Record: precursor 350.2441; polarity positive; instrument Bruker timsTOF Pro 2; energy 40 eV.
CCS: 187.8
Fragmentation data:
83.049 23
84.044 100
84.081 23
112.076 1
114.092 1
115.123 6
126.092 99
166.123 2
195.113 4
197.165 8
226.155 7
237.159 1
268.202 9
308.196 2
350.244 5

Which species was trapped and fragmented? [M+H]+
Calculate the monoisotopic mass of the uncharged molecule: 349.2365
Precursor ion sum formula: C19H32N3O3+
Main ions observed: 268.202 C14H26N3O2+; 126.092 C7H12NO+; 84.081 C5H10N+; 84.044 C4H6NO+; 83.049 C5H7O+
Peak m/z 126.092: C7H12NO+
m/z 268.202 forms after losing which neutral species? C5H6O
Which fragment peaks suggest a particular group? 84.081 = tetrahydropyridinium (piperidine type)
Give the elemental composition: C19H31N3O3
RDBE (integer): 6
Functional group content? amide, lactam, piperidine
Propose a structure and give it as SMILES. CC1CC1C(=O)N(C)C1CCCN(C(=O)C2CCC(=O)N2C(C)C)C1
